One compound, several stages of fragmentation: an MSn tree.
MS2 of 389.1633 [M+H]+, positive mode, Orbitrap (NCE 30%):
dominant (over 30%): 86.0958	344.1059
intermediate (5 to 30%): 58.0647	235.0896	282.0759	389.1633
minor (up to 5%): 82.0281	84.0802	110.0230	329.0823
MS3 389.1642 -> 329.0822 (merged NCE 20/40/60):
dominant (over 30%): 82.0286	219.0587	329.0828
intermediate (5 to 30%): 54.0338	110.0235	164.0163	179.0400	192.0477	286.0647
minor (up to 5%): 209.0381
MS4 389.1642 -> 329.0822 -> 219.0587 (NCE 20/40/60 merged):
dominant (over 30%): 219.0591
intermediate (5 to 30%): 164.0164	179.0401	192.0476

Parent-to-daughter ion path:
C19H25N4O3S+ -(C3H10N)-> C16H15N3O3S+ -(C5H4NO2)-> C11H11N2OS+
1. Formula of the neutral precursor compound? C19H24N4O3S
2. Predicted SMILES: COc1ccc(C)c2sc(N(CCCN(C)C)C(=O)c3cc(C)no3)nc12
